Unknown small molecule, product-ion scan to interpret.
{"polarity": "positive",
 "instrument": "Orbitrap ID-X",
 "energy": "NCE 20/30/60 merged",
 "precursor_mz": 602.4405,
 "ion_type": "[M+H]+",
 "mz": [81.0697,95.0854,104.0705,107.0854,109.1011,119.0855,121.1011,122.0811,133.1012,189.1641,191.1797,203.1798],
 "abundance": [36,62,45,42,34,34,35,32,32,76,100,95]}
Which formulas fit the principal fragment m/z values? 203.1798 C15H23+; 191.1797 C14H23+; 189.1641 C14H21+; 104.0705 C4H10NO2+; 95.0854 C7H11+
Peak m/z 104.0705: C4H10NO2+
Determine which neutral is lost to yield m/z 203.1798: C21H37NO6
From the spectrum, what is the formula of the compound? C36H59NO6
Predicted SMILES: C12(C)CCC(OC(C)=O)C(C)(C)C1CCC1(C)C2CCC2C3C(C(=C)C)CCC3(C(=O)OCC(N)(CO)CO)CCC21C
